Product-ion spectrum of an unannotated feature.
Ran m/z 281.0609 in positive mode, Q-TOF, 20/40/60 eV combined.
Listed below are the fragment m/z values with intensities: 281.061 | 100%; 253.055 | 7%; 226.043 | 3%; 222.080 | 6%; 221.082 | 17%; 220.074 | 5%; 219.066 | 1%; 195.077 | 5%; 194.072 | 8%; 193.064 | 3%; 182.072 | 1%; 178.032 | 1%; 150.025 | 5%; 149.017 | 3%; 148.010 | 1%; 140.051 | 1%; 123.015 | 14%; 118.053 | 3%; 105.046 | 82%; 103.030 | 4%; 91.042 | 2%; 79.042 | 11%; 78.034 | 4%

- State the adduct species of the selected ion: [M+H]+
- Neutral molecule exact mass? 280.0531
- Note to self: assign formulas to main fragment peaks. 105.046 C6H5N2+, 103.030 C6H3N2+, 79.042 C5H5N+, 78.034 C5H4N+
- Annotate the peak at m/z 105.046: C6H5N2+
- State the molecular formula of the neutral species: C13H8N6S
- Deduced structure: c1cc(-c2nnc(Sc3ccc(C#N)cn3)[nH]2)ccn1
- Structure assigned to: 6-{[5-(pyridin-4-yl)-4H-1,2,4-triazol-3-yl]sulfanyl}pyridine-3-carbonitrile
